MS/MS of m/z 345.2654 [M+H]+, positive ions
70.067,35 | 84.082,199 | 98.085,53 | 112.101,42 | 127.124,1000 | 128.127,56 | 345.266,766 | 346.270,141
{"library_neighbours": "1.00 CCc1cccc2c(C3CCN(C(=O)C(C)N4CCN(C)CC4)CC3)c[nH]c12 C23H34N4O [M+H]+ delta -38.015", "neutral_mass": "344.2576", "formula": "C20H32N4O", "groups": "amide; tertiary amine; aniline nitrogen; benzene ring; piperidine; piperazine", "smiles": "Cc1ccc(NC2CCN(C(=O)C(C)N3CCN(C)CC3)CC2)cc1", "instrument": "Bruker timsTOF Pro 2", "collision_energy": "20/40/60 eV combined", "ccs": "194.1"}
